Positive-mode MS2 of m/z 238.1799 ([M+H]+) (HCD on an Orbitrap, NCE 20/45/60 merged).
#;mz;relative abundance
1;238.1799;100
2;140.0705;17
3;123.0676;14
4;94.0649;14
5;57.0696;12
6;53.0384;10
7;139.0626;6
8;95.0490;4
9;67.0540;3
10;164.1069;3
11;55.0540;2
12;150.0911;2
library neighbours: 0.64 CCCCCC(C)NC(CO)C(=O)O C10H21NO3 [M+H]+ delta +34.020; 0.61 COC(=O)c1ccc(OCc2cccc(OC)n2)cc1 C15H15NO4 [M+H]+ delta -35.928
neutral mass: 237.1729
formula: C14H23NO2
precursor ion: C14H24NO2+
fragments: 140.0705 C7H10NO2+, 139.0626 C7H9NO2+, 123.0676 C7H9NO+, 94.0649 C6H8N+, 57.0696 C4H9+, 53.0384 C4H5+
diagnostic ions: 57.0696 = butyl cation
rdbe: 4
class: Hydropyridines
name: Piroctone
smiles: Cc1cc(CC(C)CC(C)(C)C)n(O)c(=O)c1
